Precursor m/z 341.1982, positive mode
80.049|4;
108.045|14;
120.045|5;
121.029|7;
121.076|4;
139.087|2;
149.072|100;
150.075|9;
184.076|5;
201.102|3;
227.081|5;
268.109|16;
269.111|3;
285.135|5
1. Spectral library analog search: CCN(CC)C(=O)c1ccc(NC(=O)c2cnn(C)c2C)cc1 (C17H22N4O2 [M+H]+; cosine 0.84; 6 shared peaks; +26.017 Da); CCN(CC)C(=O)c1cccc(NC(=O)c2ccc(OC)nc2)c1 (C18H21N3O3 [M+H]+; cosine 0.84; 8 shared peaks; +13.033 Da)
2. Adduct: [M+H]+
3. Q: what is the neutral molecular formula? C19H24N4O2
4. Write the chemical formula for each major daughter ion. 285.135 C15H17N4O2+; 268.109 C15H14N3O2+; 149.072 C8H9N2O+; 121.076 C7H9N2+; 120.045 C7H6NO+
5. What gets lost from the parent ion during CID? C4H8 (butene) to 285.135
6. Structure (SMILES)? CCc1nc(C)ncc1C(=O)Nc1ccc(C(=O)NC(C)(C)C)cc1
7. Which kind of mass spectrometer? Bruker timsTOF Pro 2
8. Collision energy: 40 eV
9. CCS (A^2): 196.6
